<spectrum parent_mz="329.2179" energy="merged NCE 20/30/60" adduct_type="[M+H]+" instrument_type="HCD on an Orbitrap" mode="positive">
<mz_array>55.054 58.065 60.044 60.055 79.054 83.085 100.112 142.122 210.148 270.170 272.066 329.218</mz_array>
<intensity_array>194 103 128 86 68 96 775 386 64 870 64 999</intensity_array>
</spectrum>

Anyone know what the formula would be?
C15H28N4O4
Tentative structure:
C1(C(=O)O)CC(N=C(N)N)C(C(NC(C)=O)C(CC)CC)C1O
Compound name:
Peramivir
